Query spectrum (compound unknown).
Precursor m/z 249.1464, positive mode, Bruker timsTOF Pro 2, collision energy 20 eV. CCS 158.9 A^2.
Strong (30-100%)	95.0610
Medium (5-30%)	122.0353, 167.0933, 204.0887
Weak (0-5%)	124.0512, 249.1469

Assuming [M+H]+, subtracting the adduct gives 249.1464 - 1.0073 = 248.1391 Da for the neutral.
10 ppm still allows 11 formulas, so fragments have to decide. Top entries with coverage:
C11H16N6O +2.3 ppm, 100%
C8H17FN6O2 -2.3 ppm, 90%
C11H24N2S2 +4.2 ppm, 19%
C9H21N4O2P -4.4 ppm, 88%
C10H20N2O5 +7.7 ppm, 19%
Scoring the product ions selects C11H16N6O (mass error +2.3 ppm, RDBE 7).
Reading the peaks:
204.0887 C9H10N5O+, loss of dimethylamine or ethylamine (C2H7N)
167.0933 C7H11N4O+, loss of C4H6N2
122.0353 C5H4N3O+, loss of C6H13N3
95.0610 C5H7N2+, loss of C6H10N4O
Possible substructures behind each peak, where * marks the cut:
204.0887 *C(=O)c1cn[nH]c1NCc1ccnn1C
167.0933 *CNc1[nH]ncc1C(=O)N(C)C
95.0610 *Cc1ccnn1C
The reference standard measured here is N,N-dimethyl-5-{[(1-methyl-1H-pyrazol-5-yl)methyl]amino}-1H-pyrazole-4-carboxamide, C11H16N6O, CN(C)C(=O)c1cn[nH]c1NCc1ccnn1C.
